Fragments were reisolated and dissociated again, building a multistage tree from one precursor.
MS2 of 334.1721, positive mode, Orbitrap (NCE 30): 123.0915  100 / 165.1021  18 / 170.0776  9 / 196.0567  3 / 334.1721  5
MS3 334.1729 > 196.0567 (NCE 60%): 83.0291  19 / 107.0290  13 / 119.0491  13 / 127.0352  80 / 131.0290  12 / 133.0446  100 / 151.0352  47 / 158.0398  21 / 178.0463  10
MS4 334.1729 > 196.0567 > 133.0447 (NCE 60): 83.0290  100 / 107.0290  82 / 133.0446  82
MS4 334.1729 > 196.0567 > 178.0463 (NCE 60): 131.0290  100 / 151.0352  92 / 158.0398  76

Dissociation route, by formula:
C18H22F2N3O+ -(C8H14N2)-> C10H8F2NO+ -(CH2FNO)-> C9H6F+
C18H22F2N3O+ -(C8H14N2)-> C10H8F2NO+ -(H2O)-> C10H6F2N+
ADDUCT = [M+H]+
FORMULA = C18H21F2N3O
SMILES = C1c2c(F)ccc(F)c2CCN1C(=O)CC(C)c1c(C)n[nH]c1C
